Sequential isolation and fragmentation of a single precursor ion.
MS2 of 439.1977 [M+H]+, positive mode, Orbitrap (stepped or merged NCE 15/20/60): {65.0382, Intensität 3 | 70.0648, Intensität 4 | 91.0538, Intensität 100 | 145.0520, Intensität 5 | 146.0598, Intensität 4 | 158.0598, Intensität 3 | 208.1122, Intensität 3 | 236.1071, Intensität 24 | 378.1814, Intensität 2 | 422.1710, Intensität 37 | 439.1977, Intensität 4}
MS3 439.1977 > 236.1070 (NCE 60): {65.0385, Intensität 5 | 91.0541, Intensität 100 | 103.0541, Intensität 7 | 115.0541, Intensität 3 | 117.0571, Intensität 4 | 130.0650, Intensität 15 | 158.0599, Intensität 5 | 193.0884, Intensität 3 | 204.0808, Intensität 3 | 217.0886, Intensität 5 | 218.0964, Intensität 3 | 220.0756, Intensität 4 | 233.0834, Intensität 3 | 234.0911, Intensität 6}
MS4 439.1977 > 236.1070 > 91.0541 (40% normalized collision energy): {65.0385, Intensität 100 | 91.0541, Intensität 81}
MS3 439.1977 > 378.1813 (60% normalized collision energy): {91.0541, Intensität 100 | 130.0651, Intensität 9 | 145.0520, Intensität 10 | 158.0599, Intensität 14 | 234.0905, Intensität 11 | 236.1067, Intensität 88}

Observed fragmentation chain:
C23H27N4O5+ -(C7H13N3O4)-> C16H14NO+ -(C9H7NO)-> C7H7+
C23H27N4O5+ -(CH3NO2)-> C22H24N3O3+
formula: C23H26N4O5
smiles: c1ccccc1COc1ccc2c(ccn2CC(=O)NC(CCCNC(N)=O)C(=O)O)c1
name: EiM08-11065
